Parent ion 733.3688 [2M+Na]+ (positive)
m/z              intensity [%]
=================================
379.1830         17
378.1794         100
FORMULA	C20H25N3O3
FRAGMENTS	378.1794 C20H25N3NaO3+
RDBE	10
INSTRUMENT	Bruker timsTOF Pro 2
COLLISION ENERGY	20 eV
CCS	275.4
